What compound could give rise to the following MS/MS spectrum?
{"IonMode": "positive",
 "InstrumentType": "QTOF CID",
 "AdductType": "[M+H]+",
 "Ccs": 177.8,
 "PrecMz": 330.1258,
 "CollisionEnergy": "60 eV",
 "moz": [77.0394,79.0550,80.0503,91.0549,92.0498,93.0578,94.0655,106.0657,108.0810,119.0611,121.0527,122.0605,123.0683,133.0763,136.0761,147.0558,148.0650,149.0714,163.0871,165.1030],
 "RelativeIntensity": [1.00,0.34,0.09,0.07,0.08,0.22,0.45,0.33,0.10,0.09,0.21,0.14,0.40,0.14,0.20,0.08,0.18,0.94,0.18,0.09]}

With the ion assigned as [M+H]+, the free molecule has mass 330.1258 - 1.0073 = 329.1185.
55 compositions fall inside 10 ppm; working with C17H16FN3O3 (+2.9 ppm; RDBE 11).
The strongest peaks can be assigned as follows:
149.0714 C8H9N2O+, loss of C9H8FNO2
136.0761 C8H10NO+, loss of C9H7FN2O2
133.0763 C8H9N2+, loss of C9H8FNO3
123.0683 C7H9NO+, loss of C10H8FN2O2
122.0605 C7H8NO+, loss of C10H9FN2O2
121.0527 C7H7NO+, loss of C10H10FN2O2
106.0657 C7H8N+, loss of C10H9FN2O3
94.0655 C6H8N+, loss of C11H9FN2O3
93.0578 C6H7N+, loss of C11H10FN2O3
For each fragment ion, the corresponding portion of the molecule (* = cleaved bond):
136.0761 *c1ncc(C)c(OC)c1C
106.0657 *c1ncc(C)c(*)c1C
The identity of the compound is COc1c(C)cnc(Cn2nc(-c3ccc(F)cc3)oc2=O)c1C, formula C17H16FN3O3.
